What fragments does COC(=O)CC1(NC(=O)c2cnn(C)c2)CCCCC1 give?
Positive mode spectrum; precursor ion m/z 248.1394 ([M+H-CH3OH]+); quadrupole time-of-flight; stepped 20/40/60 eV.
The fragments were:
79.054|5 <C6H7+>, 81.034|4 <C5H5O+>, 95.086|20 <C7H11+>, 109.040|100 <C5H5N2O+>, 123.081|94 <C8H11O+>, 126.066|11 <C5H8N3O+>, 206.129|28 <C11H16N3O+>, 248.140|12 <C13H18N3O2+>
Collision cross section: 156.0
